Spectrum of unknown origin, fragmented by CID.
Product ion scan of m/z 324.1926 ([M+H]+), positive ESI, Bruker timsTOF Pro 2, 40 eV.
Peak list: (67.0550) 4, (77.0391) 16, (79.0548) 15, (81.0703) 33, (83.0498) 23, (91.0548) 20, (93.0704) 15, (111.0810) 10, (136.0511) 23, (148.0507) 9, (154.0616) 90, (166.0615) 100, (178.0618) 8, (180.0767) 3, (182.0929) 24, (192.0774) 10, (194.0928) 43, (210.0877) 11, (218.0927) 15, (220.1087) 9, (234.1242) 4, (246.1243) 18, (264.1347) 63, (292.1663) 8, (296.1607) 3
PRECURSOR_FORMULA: C16H26N3O4+
Annotate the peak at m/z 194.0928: C9H12N3O2+
So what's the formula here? C16H25N3O4
Annotated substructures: ester; methoxy; aniline nitrogen; pyrimidine
Structure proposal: CCOC(=O)c1cnc(NC(COC)C2CCOCC2)nc1C
